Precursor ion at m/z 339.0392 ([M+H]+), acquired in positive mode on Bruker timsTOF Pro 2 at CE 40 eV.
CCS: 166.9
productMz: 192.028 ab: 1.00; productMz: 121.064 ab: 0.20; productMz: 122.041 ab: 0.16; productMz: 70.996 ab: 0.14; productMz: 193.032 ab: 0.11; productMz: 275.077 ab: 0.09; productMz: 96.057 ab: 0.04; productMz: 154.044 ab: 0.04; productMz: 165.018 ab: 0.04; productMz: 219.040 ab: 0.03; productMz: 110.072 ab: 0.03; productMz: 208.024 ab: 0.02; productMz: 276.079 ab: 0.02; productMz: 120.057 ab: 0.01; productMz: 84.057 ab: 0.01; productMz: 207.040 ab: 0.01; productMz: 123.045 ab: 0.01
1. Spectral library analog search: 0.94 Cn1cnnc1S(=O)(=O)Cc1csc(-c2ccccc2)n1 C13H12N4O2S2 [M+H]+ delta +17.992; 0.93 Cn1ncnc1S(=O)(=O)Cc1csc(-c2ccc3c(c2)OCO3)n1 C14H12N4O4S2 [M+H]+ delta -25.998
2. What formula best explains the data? C13H11FN4O2S2
3. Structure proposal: Cn1ncnc1S(=O)(=O)Cc1csc(-c2ccccc2F)n1
